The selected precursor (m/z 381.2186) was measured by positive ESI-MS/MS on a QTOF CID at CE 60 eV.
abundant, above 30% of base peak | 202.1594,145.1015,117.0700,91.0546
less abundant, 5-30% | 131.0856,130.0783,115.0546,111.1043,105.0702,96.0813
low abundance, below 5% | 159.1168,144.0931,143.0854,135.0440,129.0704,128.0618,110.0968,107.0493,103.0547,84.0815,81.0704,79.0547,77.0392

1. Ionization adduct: [M+H]+
2. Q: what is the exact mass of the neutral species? 380.2100
3. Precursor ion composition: C23H29N2O3+
4. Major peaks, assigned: 202.1594 C14H20N+, 145.1015 C11H13+, 131.0856 C10H11+, 117.0700 C9H9+, 115.0546 C9H7+, 105.0702 C8H9+, 96.0813 C6H10N+, 91.0546 C7H7+
5. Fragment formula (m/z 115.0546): C9H7+
6. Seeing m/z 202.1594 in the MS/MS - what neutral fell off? C9H9NO3
7. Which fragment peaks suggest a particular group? 91.0546 = benzyl/tropylium
8. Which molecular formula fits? C23H28N2O3
9. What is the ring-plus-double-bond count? 11
10. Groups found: carboxylic acid; amide; tertiary amine; benzene ring; piperidine
11. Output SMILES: CC1CN(C(C)C(=O)NCc2ccc(C(=O)O)cc2)CCC1c1ccccc1
